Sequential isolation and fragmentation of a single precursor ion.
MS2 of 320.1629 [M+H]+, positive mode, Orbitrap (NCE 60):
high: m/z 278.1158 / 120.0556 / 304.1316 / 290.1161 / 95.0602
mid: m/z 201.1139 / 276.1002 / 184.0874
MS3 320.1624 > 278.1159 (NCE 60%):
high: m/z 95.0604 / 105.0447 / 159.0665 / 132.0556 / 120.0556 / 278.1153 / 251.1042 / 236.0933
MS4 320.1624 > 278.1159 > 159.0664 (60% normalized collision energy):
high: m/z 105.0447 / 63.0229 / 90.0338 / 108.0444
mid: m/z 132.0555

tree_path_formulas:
C17H18N7+ -(C3H6)-> C14H12N7+
1. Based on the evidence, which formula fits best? C17H17N7
2. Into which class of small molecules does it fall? Pyrimidines and pyrimidine derivatives
3. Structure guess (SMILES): C1CC1Cc1nc(N)ncc1-c1ccnc(Nc2ccncc2)n1
4. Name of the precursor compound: Pik-iii
